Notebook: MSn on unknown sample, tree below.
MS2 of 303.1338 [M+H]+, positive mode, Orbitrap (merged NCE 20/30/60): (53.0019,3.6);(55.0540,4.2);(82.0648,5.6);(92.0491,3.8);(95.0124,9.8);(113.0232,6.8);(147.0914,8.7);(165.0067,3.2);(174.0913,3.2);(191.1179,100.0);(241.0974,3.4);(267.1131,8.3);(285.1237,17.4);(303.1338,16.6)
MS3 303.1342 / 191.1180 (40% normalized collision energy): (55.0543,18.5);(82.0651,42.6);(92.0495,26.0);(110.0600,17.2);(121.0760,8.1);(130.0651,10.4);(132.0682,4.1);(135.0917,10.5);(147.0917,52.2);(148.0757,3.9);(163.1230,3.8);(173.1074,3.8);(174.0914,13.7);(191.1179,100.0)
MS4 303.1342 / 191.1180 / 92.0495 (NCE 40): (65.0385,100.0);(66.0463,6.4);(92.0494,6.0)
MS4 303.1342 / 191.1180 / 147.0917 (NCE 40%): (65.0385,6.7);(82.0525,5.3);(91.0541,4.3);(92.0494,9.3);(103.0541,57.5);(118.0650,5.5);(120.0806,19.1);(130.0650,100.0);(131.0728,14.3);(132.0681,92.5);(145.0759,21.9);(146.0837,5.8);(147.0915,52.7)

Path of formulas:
C16H19N2O4+, minus C5H4O3 gives C11H15N2O+, minus C5H9NO gives C6H6N+
C16H19N2O4+, minus C5H4O3 gives C11H15N2O+, minus C2H4O gives C9H11N2+
Q: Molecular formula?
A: C16H18N2O4
Q: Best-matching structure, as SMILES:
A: c1ccc(N2CCCCC2=O)cc1NC(=O)C1(C(=O)O)CC1
